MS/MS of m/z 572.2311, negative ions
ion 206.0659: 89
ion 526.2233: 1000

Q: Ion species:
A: [M+HCOO]-
Q: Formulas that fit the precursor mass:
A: C20H37N3O13 (+0.5 ppm), C17H34F5N7O4S (+3.0 ppm), C20H36F6N3O4P (-3.5 ppm); 142 CHNOPSFCl formulas within 5 ppm
Q: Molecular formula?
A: C20H37N3O13
Q: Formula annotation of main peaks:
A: 526.2233 C20H36N3O13-
Q: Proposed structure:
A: CNC1CC(N)C(O)C(OC2OC(CO)C(O)C3OC4(OC(C(N)CO)C(O)C(O)C4O)OC23)C1O
Q: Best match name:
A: hygromycin b
Q: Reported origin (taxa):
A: Streptomyces hygroscopicus
Q: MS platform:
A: Orbitrap ID-X
Q: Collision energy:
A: 15% (normalized)
